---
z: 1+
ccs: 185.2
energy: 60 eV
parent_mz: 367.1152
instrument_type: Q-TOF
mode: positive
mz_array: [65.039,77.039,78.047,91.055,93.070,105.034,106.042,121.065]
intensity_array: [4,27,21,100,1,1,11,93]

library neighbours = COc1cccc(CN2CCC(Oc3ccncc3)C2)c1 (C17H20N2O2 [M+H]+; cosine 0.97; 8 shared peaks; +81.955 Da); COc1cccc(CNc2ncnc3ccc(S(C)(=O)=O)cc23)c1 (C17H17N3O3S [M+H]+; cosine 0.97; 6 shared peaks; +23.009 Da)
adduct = [M+H]+
formula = C17H22N2O3S2
rdbe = 8
smiles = CCN(CC)S(=O)(=O)c1ccc(SCc2cccc(OC)c2)nc1
